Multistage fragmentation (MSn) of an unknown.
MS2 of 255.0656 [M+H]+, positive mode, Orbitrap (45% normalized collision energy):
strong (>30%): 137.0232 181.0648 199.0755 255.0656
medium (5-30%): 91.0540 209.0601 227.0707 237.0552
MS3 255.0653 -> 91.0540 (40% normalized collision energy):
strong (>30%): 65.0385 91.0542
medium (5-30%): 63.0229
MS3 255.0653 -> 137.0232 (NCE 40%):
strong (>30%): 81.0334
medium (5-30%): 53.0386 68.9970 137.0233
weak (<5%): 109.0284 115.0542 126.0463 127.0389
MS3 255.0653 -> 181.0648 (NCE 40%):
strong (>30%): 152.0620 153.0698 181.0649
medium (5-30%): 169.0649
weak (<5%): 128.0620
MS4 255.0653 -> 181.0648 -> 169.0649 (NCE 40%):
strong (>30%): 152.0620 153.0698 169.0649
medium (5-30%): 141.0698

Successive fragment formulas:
C15H11O4+ -(C8H4O4)-> C7H7+
C15H11O4+ -(C8H6O)-> C7H5O3+
C15H11O4+ -(C2H2O3)-> C13H9O+ -(C)-> C12H9O+
formula: C15H10O4
class: Phenylpropanoids and polyketides / Aurone flavonoids
smiles: O=C1C(=Cc2ccc(O)cc2)Oc2cc(O)ccc21
name: Hispidol
